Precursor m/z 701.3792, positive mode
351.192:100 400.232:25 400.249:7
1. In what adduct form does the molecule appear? [2M+H]+
2. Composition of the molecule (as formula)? C19H22N6O
3. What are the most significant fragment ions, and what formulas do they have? 351.192 C19H23N6O+
4. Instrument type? Bruker timsTOF Pro 2
5. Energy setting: 40 eV
6. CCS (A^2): 251.9
